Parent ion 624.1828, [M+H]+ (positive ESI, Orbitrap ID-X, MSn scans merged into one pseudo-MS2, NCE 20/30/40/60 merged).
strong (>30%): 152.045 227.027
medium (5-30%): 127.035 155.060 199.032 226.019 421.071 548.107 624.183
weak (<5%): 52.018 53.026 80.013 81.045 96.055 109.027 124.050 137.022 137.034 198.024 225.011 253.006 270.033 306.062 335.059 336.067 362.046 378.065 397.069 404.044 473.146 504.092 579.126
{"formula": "C29H27F2N7O5S", "fragments": "421.071 C19H13N6O4S+", "smiles": "c1cc(OC)nnc1-n1c(=O)c2c(CN(C)C)c(-c3ccc(NC(=O)NOC)cc3)sc2n(Cc2c(F)cccc2F)c1=O", "name": "Relugolix"}
